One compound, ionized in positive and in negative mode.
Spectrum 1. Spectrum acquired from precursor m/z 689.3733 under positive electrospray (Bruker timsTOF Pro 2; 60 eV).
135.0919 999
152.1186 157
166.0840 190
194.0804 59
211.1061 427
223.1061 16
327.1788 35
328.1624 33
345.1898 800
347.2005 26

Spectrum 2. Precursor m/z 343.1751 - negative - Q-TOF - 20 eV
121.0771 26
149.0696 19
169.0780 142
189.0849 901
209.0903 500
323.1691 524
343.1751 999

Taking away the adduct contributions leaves 344.1830 from 689.3733 as [2M+H]+, 344.1824 from 343.1751 as [M-H]-.
formula	C16H23F3N4O
fragments	from the [M-H]- precursor, 323.1691 C16H21F2N4O-, 209.0903 C8H12F3N2O-, 189.0849 C8H11F2N2O-, 169.0780 C8H10FN2O-
smiles	O=C(NCc1[nH]nc2c1CCCC2)C1CCCN(CC(F)(F)F)C1
